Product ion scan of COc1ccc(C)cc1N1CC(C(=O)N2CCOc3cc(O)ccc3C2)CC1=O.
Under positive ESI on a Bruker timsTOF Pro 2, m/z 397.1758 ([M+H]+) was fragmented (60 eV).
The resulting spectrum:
minor (0-5%): [77.0387 [C6H5+], 91.0544 [C7H7+], 105.0708 [C8H9+], 106.0661 [C7H8N+], 109.0765 [C6H9N2+], 117.0587 [C8H7N+], 120.0809 [C8H10N+], 121.0658 [C8H9O+]]
moderate (5-30%): [107.0734 [C7H9N+]]
major (30-100%): [134.0608 [C8H8NO+], 135.0687 [C8H9NO+], 150.0924 [C9H12NO+]]
